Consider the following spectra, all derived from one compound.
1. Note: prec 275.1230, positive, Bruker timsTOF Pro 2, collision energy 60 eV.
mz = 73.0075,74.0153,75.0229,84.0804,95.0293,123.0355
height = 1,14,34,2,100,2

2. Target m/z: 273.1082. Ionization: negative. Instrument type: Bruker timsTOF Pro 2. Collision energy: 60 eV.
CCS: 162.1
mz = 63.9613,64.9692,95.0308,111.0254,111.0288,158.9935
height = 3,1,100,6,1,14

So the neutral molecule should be 274.1157 from 275.1230 as [M+H]+; 274.1155 from 273.1082 as [M-H]-.
FORMULA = C12H19FN2O2S
FRAGMENTS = from the [M-H]- precursor, 158.9935 C6H4FO2S-, 95.0308 C6H4F-, 63.9613 O2S-
SMILES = O=S(=O)(NCC(N)(CC)CC)c1ccc(F)cc1
